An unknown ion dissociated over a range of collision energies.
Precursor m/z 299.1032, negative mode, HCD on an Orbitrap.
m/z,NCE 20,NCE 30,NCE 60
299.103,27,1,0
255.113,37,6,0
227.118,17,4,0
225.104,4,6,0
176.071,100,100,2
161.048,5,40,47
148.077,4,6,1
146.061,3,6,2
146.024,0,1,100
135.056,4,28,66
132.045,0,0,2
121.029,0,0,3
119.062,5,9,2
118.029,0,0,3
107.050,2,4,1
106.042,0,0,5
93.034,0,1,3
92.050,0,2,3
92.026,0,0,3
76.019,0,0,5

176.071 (C10H10NO2-) is most intense at low collision energy but is overtaken by 146.024 (C8H4NO2-) at high collision energy.
Question: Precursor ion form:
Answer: [M-H]-
Question: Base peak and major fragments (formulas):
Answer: 255.113 C15H15N2O2-, 227.118 C14H15N2O-, 176.071 C10H10NO2-, 161.048 C9H7NO2-, 146.024 C8H4NO2-, 135.056 C7H7N2O-
Question: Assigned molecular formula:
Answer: C16H16N2O4
Question: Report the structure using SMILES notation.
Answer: COc1cccc(CN(C)C(=O)c2ccc(C(=O)O)cn2)c1
